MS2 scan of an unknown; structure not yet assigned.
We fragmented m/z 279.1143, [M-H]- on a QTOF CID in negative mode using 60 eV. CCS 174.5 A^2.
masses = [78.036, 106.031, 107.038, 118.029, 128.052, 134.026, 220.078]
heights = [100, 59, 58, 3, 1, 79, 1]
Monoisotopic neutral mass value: 280.1212. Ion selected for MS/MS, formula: C17H15N2O2-. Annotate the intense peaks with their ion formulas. 134.026 C7H4NO2-; 107.038 C6H5NO-; 106.031 C6H4NO-; 78.036 C5H4N-. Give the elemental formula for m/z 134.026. C7H4NO2-. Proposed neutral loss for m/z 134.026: C10H11N. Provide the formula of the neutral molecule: C17H16N2O2. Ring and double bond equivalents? 11. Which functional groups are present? amide, methoxy, aniline nitrogen, benzene ring, alkyne. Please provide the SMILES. C#Cc1cccc(NCC(=O)Nc2ccc(OC)cc2)c1. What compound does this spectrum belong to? 2-[(3-ethynylphenyl)amino]-N-(4-methoxyphenyl)acetamide.
